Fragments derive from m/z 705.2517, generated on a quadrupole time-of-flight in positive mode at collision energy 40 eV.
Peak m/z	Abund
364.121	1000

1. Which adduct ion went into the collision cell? [2M+Na]+
2. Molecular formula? C17H19N5OS
3. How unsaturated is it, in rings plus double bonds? 11
